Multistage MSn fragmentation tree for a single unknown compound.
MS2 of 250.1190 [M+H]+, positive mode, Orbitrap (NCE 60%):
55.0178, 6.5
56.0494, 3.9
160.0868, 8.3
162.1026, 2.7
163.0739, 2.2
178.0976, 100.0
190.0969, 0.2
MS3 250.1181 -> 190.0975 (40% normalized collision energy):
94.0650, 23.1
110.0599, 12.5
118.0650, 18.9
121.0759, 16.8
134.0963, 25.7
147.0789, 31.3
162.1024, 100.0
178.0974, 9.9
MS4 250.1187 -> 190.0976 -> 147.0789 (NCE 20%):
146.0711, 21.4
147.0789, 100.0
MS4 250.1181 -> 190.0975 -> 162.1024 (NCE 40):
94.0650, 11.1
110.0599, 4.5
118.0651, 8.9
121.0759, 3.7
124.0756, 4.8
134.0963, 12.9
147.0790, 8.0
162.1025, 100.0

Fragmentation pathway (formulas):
C12H16N3O3+ -(C2H4O2)-> C10H12N3O+ -(C2H3O)-> C8H9N3+
C12H16N3O3+ -(C2H4O2)-> C10H12N3O+ -(CO)-> C9H12N3+
1. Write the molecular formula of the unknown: C12H15N3O3
2. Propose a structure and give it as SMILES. Cc1cc(=O)n(CCC(=O)O)c2nn(C)c(C)c12
